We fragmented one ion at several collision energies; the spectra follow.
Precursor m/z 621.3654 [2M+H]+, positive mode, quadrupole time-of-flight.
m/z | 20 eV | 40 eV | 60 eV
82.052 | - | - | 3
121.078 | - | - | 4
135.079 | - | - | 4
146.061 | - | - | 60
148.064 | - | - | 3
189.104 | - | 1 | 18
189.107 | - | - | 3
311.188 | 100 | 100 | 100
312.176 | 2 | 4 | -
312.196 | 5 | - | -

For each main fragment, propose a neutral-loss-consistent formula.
311.188 C18H23N4O+; 189.104 C11H13N2O+; 146.061 C9H8NO+
What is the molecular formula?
C18H22N4O
Inferred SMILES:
COc1ccc(C#N)cc1CN(C)CC1CCc2nccn2C1
